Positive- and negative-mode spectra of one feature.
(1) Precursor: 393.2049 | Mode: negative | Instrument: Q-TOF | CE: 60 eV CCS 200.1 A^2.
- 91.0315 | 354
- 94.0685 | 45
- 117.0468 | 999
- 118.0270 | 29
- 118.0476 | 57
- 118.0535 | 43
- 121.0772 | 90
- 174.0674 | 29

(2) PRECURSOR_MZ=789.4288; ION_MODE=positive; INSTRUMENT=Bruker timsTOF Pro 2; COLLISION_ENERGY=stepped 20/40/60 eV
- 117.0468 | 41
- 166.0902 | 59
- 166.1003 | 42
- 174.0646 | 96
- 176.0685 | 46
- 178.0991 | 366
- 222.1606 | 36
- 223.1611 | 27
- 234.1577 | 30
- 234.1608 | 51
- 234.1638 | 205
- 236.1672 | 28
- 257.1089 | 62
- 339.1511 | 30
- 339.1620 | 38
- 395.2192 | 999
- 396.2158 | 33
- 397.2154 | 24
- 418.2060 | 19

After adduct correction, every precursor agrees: 394.2122 from 393.2049 as [M-H]-, 394.2108 from 789.4288 as [2M+H]+.
Proposed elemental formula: C21H26N6O2. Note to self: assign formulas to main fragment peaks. from the [M-H]- precursor, 121.0772 C7H9N2-, 117.0468 C7H5N2-, 91.0315 C5H3N2-. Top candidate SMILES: Cn1cc(C2C(CNC(=O)c3ccn4cncc4c3)CC(=O)N2C(C)(C)C)cn1.
